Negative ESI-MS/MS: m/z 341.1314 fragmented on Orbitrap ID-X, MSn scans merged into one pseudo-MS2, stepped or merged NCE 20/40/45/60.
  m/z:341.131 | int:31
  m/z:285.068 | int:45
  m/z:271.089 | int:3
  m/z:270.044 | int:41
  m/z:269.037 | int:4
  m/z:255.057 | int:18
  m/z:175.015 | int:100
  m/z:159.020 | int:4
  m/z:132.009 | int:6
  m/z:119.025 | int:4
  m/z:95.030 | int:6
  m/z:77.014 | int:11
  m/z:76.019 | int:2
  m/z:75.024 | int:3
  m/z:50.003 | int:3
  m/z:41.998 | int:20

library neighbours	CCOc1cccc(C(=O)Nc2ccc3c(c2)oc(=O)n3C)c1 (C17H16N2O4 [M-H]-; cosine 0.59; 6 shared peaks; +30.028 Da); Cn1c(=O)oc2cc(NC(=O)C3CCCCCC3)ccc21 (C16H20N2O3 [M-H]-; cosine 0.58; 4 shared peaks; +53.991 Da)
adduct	[M-H]-
formula	C19H19FN2O3
precursor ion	C19H18FN2O3-
smiles	CN1C(=O)C(C)(C)COc2cc(NC(=O)c3cccc(F)c3)ccc21
